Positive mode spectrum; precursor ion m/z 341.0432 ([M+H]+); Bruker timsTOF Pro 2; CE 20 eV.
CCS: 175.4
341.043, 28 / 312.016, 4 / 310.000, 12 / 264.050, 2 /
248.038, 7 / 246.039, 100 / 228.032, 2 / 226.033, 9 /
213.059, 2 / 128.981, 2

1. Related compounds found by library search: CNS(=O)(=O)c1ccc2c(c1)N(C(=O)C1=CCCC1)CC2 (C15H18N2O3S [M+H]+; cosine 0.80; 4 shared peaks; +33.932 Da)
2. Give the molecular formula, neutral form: C14H13FN2O3S2
3. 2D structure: CNS(=O)(=O)c1ccc2c(c1)N(C(=O)c1sccc1F)CC2
